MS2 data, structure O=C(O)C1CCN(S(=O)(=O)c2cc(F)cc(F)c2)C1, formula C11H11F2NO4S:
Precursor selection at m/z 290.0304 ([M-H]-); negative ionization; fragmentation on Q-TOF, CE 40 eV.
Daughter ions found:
- s (above 30% of base peak): 113.0213 [C6H3F2-] 176.9824 [C6H3F2O2S-] 191.9931 [C6H4F2NO2S-]
- m (5-30%): 128.0324 246.0395 [C10H10F2NO2S-]
- w (below 5%): 93.0144 [C6H2F-] 129.0159 182.0763
